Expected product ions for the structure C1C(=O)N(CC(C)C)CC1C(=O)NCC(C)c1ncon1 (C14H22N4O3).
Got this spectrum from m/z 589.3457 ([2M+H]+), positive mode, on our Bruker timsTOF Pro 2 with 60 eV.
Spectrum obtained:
mz = { 84.045, 86.097, 111.055, 128.082, 140.108, 165.066, 182.093, 210.088, 252.172, 295.178 };
intensity = { 0.14, 1.00, 0.04, 0.11, 0.05, 0.03, 0.21, 0.19, 0.07, 0.11 };
annotation = ["C4H6NO+", "C5H12N+", "C5H7N2O+", "C5H10N3O+", "C8H14NO+", "C8H9N2O2+", "C8H12N3O2+", "C9H12N3O3+", "C13H22N3O2+", "C14H23N4O3+"]
